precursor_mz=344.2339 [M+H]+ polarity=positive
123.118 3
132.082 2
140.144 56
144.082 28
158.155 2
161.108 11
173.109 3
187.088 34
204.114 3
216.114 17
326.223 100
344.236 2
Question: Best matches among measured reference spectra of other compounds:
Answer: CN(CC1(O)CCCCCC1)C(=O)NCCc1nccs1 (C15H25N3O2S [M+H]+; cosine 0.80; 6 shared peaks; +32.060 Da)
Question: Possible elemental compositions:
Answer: C13H29N9S (-0.1 ppm), C12H31ClFN7O (+1.0 ppm), C20H29N3O2 (+1.9 ppm), C15H30ClN7 (+4.4 ppm), C14H31F2N3O4 (-4.8 ppm); 21 CHNOPSFCl formulas within 10 ppm
Question: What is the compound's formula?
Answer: C20H29N3O2
Question: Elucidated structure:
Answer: CC(O)(CNC(=O)NCCc1c[nH]c2ccccc12)C1CCCCC1
Question: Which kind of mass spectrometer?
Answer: Bruker timsTOF Pro 2
Question: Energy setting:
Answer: 20 eV
Question: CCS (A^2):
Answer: 180.8
